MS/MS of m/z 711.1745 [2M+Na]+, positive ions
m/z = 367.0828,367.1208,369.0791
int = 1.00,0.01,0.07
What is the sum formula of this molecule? C18H17ClN2O3. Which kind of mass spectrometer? Bruker timsTOF Pro 2. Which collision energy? 20 eV. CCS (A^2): 249.2.
